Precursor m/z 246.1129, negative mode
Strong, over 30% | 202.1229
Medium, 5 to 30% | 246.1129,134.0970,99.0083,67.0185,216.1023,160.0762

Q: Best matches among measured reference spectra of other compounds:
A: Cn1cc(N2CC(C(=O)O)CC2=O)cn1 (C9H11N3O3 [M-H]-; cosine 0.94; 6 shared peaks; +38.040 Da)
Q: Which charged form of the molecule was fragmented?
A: [M-H]-
Q: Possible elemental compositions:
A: C8H18N5O2P (+1.5 ppm), C9H17F4NO2 (+2.6 ppm), C14H17NO3 (-2.7 ppm); 6 CHNOPSFCl formulas within 5 ppm
Q: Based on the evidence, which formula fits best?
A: C14H17NO3
Q: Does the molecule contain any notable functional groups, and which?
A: carboxylic acid; lactam; benzene ring
Q: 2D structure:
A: OC(=O)C1CC(=O)N(c2c(C)cc(C)cc2C)C1
Q: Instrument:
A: Orbitrap ID-X
Q: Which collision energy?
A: NCE 30
